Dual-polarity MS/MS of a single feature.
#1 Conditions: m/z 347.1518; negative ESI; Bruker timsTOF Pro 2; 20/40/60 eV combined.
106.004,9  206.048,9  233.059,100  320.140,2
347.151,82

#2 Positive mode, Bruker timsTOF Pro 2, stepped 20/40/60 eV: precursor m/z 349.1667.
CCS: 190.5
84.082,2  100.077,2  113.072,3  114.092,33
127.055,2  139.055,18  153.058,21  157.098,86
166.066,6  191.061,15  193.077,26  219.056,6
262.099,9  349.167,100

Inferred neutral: 348.1591 from 347.1518 as [M-H]-, 348.1594 from 349.1667 as [M+H]+
Question: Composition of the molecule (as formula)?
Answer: C20H20N4O2
Question: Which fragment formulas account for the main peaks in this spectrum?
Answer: from the [M+H]+ precursor, 262.099 C16H12N3O+, 193.077 C13H9N2+, 191.061 C13H7N2+, 166.066 C12H8N+, 114.092 C6H12NO+
Question: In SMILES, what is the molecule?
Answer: N#Cc1nc(-c2cccc3ccccc23)oc1NCCN1CCOCC1
